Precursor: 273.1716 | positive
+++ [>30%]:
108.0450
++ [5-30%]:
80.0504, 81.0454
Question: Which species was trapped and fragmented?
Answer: [M+H]+
Question: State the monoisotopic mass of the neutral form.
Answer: 272.1637
Question: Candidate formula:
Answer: C15H20N4O
Question: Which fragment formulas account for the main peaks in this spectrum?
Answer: 108.0450 C6H6NO+; 81.0454 C4H5N2+; 80.0504 C5H6N+
Question: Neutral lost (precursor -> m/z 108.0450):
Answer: C9H15N3
Question: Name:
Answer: N-[(1-cyclopentyl-1H-pyrazol-3-yl)methyl]-2-methyl-1H-pyrrole-3-carboxamide
Question: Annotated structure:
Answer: Cc1[nH]ccc1C(=O)NCc1ccn(C2CCCC2)n1
Question: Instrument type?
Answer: Bruker timsTOF Pro 2
Question: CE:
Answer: 60 eV
Question: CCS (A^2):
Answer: 164.8
